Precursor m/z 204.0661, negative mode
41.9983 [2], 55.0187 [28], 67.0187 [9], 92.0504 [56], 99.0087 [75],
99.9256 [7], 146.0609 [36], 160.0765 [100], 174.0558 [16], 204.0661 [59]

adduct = [M-H]-
neutral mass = 205.0739
formula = C11H11NO3
groups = carboxylic acid, lactam, benzene ring
name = 5-oxo-1-phenylpyrrolidine-3-carboxylic acid
smiles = c1(N2CC(C(=O)O)CC2=O)ccccc1
instrument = Orbitrap ID-X, MSn scans merged into one pseudo-MS2
collision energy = NCE 20/30/40/60 merged
